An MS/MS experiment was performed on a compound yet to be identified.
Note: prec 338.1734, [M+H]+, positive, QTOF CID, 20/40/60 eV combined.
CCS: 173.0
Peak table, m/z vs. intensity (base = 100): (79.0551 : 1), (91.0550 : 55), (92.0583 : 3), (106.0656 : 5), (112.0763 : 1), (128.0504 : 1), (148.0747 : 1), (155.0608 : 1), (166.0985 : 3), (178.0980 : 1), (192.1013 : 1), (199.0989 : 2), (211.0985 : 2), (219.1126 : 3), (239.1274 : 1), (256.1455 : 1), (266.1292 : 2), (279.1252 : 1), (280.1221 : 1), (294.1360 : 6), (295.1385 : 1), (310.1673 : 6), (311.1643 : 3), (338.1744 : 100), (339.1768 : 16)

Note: [M+H]+ assumed; M = 338.1734 - 1.0073 = 337.1661 Da.
Candidate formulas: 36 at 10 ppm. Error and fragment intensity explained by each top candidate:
C15H24N5O2P -1.9 ppm, 73%
C17H19N7O +3.0 ppm, 82%
C16H23N3O5 +7.0 ppm, 73%
Peak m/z 311.1643 is consistent with C16H19N6O+, a subformula of C17H19N7O but not of C16H23N3O5.
Formula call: C17H19N7O | +3.0 ppm | RDBE 12
Fragment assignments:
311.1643 C16H19N6O+, loss of hydrogen cyanide (CHN)
294.1360 C16H16N5O+, loss of CH4N2
91.0550 C7H7+, loss of C10H13N7O; benzyl/tropylium
Substructures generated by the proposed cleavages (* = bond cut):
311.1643 *CC(CNc1ncnc2c1nnn2Cc1ccccc1)CC(*)=O
91.0550 *Cc1ccccc1
The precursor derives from 4-[({3-benzyl-3H-[1,2,3]triazolo[4,5-d]pyrimidin-7-yl}amino)methyl]-1-methylpyrrolidin-2-one (C17H19N7O), SMILES CN1CC(CNc2ncnc3c2nnn3Cc2ccccc2)CC1=O.
